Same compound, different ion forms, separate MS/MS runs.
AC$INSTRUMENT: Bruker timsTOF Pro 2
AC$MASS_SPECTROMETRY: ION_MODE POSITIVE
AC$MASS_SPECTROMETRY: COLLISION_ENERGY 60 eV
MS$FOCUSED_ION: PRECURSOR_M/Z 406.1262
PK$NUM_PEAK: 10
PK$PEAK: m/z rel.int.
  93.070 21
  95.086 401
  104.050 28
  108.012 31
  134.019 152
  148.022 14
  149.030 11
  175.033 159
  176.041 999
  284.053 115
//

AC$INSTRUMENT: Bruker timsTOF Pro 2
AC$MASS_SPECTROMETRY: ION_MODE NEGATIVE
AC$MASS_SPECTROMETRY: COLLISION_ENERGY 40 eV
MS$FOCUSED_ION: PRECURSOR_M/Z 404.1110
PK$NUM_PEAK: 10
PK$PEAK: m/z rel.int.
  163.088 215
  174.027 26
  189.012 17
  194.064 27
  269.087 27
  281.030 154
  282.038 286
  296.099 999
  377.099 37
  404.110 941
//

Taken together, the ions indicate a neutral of 405.1189 from 406.1262 as [M+H]+; 405.1183 from 404.1110 as [M-H]-.
{"formula": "C19H23N3O3S2", "fragments": "from the [M+H]+ precursor, 176.041 C9H8N2S+, 175.033 C9H7N2S+, 108.012 C2H6NO2S+, 95.086 C7H11+", "smiles": "CN(C)S(=O)(=O)c1ccc(-c2csc(NC(=O)C3CC4CCC3C4)n2)cc1"}
